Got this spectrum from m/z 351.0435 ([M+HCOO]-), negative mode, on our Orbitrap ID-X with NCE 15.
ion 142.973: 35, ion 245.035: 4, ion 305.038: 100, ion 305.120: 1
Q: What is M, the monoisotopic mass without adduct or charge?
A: 306.0454
Q: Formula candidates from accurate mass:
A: C12H11ClN6S (-0.5 ppm), C10H20Cl2O4S (-2.1 ppm), C8H9F2N6O3P (+3.6 ppm), C9H12ClFN6OS (-4.2 ppm), C11H15ClF4OS (-5.0 ppm); 42 CHNOPSFCl formulas within 5 ppm
Q: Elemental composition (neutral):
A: C12H11ClN6S
Q: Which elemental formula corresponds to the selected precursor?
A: C13H12ClN6O2S-
Q: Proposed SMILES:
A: Clc1ccc(SCCNc2ccc3nnnn3n2)cc1
